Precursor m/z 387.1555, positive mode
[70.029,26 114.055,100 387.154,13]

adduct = [M+H]+
neutral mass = 386.1478
formula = C20H22N2O6
precursor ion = C20H23N2O6+
fragments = 114.055 C5H8NO2+, 70.029 C3H4NO+
groups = carbamate; benzene ring; morpholine
smiles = O=C(Oc1cccc2c(OC(=O)N3CCOCC3)cccc12)N1CCOCC1
instrument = Bruker timsTOF Pro 2
collision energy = stepped 20/40/60 eV
ccs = 199.2
